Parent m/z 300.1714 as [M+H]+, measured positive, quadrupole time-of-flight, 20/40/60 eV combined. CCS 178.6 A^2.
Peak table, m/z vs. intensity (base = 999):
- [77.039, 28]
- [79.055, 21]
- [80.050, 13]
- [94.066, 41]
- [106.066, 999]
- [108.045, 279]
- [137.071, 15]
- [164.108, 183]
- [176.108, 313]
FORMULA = C17H21N3O2
SMILES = CC(C)C(=O)Nc1ccc(CNC(=O)c2cccn2C)cc1
